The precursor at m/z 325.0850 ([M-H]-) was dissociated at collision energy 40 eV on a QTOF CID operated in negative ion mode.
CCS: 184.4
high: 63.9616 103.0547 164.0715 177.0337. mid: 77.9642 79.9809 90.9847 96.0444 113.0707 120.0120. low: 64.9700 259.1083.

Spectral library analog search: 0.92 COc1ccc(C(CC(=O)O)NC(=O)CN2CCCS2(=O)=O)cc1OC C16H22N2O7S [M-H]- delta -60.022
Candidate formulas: C17H14F4O2 (-2.2 ppm), C11H20Cl2N4O3 (+3.2 ppm), C18H18N2S2 (+3.5 ppm), C14H18N2O5S (-4.2 ppm), C17H20ClFOS (+4.7 ppm); 76 CHNOPSFCl formulas within 10 ppm
State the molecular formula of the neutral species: C14H18N2O5S
Precursor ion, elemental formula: C14H17N2O5S-
From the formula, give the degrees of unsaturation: 7
SMILES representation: O=C(O)CC(NC(=O)CN1CCCS1(=O)=O)c1ccccc1
